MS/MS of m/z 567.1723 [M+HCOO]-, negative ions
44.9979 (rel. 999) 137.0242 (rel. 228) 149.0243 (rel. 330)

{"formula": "C25H30O12", "fragments": "149.0243 C8H5O3-; 44.9979 CHO2-", "class": "Tannins", "groups": "ester, alcohol, methoxy, glycoside, benzene ring", "smiles": "COC(=O)c1c(C)cc(OC(=O)c2c(C)cc(OC)cc2OC)cc1OC1OC(CO)C(O)C(O)C1O", "instrument": "Orbitrap ID-X", "collision_energy": "60% (normalized)"}
